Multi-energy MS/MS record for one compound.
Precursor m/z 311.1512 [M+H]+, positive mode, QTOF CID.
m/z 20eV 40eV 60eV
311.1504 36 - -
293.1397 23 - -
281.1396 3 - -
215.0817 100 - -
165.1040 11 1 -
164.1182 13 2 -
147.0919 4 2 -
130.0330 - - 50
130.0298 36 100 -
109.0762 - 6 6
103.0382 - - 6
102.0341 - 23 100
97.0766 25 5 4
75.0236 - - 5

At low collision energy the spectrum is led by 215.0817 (C12H11N2O2+); at high energy, 102.0341 (C7H4N+) takes over.
FRAGMENTS: 293.1397 C17H17N4O+; 215.0817 C12H11N2O2+; 165.1040 C9H13N2O+; 164.1182 C9H14N3+; 130.0298 C8H4NO+; 102.0341 C7H4N+; 97.0766 C5H9N2+
FORMULA: C17H18N4O2
SMILES: Cc1c(C2OCCC2NC(=O)c2ccc(C#N)cc2)cnn1C
